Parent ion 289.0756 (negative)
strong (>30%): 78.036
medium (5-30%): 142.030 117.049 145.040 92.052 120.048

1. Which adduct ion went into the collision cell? [M-H]-
2. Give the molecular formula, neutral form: C15H15ClN2O2
3. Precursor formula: C15H14ClN2O2-
4. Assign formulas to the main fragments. 145.040 C8H5N2O-; 142.030 C9H4NO-; 78.036 C5H4N-
5. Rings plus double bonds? 9
6. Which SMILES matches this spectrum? COCC(NC(=O)c1cccnc1)c1ccc(Cl)cc1
7. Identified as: N-[1-(4-chlorophenyl)-2-methoxyethyl]pyridine-3-carboxamide
8. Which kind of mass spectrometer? Bruker timsTOF Pro 2
9. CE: 60 eV
10. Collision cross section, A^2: 169.6
